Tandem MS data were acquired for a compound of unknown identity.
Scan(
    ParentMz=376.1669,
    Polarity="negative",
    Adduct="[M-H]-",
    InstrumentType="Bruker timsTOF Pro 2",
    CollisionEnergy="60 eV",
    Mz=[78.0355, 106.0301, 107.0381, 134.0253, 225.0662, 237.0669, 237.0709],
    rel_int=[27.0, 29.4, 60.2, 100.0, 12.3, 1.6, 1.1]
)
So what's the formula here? C22H23N3O3. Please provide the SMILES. COc1ccc(NC(=O)C2CCCN2C(=O)c2cn(C)c3ccccc23)cc1.
